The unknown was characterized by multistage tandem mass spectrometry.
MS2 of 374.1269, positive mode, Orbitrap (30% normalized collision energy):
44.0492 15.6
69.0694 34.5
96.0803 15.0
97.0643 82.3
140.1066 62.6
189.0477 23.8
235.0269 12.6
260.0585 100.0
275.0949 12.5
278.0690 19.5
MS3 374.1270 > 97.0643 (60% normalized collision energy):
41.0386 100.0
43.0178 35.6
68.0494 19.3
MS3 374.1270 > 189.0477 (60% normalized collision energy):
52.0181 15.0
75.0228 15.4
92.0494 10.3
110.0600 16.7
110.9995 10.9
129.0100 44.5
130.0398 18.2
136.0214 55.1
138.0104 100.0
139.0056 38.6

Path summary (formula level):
C19H21ClN3O3+ -(C13H12ClN3O2)-> C6H9O+
What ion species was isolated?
[M+H]+
What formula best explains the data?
C19H20ClN3O3
Tentative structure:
O=C(c1ccnc(-c2ccc(Cl)cc2)n1)N1CCOC2(CCOCC2)C1
